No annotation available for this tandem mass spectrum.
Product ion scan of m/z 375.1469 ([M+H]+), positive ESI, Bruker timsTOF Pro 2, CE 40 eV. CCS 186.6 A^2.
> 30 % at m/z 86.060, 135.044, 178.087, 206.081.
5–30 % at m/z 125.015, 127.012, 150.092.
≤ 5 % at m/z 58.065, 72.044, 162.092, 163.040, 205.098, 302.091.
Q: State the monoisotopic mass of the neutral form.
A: 374.1397
Q: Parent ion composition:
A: C20H24ClN2O3+
Q: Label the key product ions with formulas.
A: 206.081 C11H12NO3+; 178.087 C10H12NO2+; 86.060 C4H8NO+
Q: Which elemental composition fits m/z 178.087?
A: C10H12NO2+
Q: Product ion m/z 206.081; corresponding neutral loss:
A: C9H12ClN
Q: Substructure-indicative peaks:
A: 125.015 = chlorobenzyl
Q: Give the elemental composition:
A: C20H23ClN2O3
Q: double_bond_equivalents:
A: 10
Q: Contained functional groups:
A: amide, benzene ring, aryl chloride
Q: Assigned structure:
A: CCN(Cc1ccccc1Cl)C(=O)c1ccccc1OCC(=O)N(C)C
